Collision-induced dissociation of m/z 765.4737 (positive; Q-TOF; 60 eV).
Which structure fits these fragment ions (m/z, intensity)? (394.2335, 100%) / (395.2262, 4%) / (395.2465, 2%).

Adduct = [2M+Na]+
Formula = C19H29N7O
